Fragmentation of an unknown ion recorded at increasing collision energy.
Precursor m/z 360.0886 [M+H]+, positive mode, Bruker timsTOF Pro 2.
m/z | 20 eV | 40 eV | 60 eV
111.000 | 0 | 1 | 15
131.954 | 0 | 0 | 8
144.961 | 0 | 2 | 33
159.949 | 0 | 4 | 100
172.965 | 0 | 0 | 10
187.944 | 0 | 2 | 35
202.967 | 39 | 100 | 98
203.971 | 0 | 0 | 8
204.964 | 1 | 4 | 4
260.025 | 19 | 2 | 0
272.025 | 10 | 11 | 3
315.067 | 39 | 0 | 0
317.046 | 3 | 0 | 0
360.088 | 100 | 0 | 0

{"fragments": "315.067 C14H17Cl2N2O2+, 272.025 C12H12Cl2NO2+, 260.025 C11H12Cl2NO2+, 202.967 C8H5Cl2O2+, 144.961 C6H3Cl2+, 111.000 C6H4Cl+", "formula": "C15H19Cl2N3O3", "smiles": "COc1cc(Cl)c(Cl)cc1C(=O)N1CCCN(CC(N)=O)CC1"}
